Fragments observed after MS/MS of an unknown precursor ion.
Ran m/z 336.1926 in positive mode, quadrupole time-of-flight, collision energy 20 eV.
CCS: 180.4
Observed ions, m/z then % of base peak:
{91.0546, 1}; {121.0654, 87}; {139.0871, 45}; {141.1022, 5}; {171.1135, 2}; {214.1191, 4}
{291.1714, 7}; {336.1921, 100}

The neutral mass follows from [M+H]+ as 336.1926 - 1.0073 = 335.1853 Da.
My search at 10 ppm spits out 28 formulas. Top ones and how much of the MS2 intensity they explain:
C10H25N9O2S +0.4 ppm, 100%
C17H25N3O4 +2.4 ppm, 100%
C11H26N7O3P +5.5 ppm, 100%
C10H22FN9O3 +7.0 ppm, 100%
Coverage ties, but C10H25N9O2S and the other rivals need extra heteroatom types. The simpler C17H25N3O4 is right (+2.4 ppm; RDBE 7).
Sub-formulas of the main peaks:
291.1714 C16H23N2O3+, loss of formamide (or NH3 + CO) (CH3NO)
214.1191 C9H16N3O3+, loss of C8H10O
141.1022 C7H13N2O+, loss of C10H13NO3
139.0871 C7H11N2O+, loss of C10H15NO3
121.0654 C8H9O+, loss of C9H17N3O3
Annotated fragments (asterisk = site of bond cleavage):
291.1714 *CN1CCC(NC(=O)COCc2cccc(OC)c2)CC1
214.1191 *OCC(=O)NC1CCN(CC(N)=O)CC1
141.1022 *C1CCN(CC(N)=O)CC1
139.0871 *C1CCN(CC(N)=O)CC1
The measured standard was N-[1-(carbamoylmethyl)piperidin-4-yl]-2-[(3-methoxyphenyl)methoxy]acetamide (C17H25N3O4), SMILES COc1cccc(COCC(=O)NC2CCN(CC(N)=O)CC2)c1.
